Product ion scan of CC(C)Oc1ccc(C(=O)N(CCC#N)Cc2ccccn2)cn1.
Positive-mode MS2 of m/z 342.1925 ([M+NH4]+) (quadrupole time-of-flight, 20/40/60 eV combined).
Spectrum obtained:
# INTENSE (30-100%)
342.1928 191.0822 161.0719 145.0769
# MODERATE (5-30%)
133.0767 92.0502 78.0343
# FAINT (0-5%)
178.0983 173.0717 163.0856 147.0557 119.0613 118.0532 117.0583 116.0502 91.0552
